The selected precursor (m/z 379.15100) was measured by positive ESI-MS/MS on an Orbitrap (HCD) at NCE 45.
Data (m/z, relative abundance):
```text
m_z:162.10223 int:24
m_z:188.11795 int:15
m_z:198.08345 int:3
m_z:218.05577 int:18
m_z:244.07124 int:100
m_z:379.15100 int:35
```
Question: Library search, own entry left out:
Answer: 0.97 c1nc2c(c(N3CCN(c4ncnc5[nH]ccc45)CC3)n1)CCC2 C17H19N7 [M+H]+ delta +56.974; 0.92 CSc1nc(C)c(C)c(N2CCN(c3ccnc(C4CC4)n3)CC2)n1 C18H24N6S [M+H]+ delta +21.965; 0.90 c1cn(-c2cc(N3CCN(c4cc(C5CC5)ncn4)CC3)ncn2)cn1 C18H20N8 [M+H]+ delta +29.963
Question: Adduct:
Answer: [M+H]+
Question: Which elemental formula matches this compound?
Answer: C17H20F2N6S
Question: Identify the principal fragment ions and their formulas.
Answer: 244.07124 C10H12F2N3S+, 218.05577 C8H10F2N3S+, 162.10223 C9H12N3+
Question: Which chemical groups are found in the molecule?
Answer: thioether, piperazine, pyrimidine
Question: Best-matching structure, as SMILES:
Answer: CSc1nc(C(F)F)cc(N2CCN(c3ccnc(C4CC4)n3)CC2)n1
Question: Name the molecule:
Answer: 4-[4-(2-cyclopropylpyrimidin-4-yl)piperazin-1-yl]-6-(difluoromethyl)-2-(methylsulfanyl)pyrimidine
